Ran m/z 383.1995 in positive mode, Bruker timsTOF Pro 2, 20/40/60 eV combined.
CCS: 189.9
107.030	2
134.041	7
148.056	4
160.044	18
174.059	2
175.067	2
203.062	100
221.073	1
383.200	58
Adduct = [M+H]+
Formula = C20H23FN6O
Smiles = CCc1nc(C2CCN(C(=O)c3cc(C)n(-c4ccc(F)cc4)n3)CC2)n[nH]1
Name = 4-(5-ethyl-1H-1,2,4-triazol-3-yl)-1-[1-(4-fluorophenyl)-5-methyl-1H-pyrazole-3-carbonyl]piperidine
